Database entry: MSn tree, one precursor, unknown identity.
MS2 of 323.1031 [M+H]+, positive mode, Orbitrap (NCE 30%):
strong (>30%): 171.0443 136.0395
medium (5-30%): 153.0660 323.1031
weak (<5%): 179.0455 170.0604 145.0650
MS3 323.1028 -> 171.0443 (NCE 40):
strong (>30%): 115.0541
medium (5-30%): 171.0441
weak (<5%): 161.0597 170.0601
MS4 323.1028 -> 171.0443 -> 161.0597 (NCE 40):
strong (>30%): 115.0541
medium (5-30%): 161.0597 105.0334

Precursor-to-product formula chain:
C18H15N2O4+ -(C7H8N2O2)-> C11H7O2+
FORMULA	C18H14N2O4
SMILES	O=C(NN=Cc1ccc(O)c(O)c1)c1cc2ccccc2cc1O
NAME	Dynasore
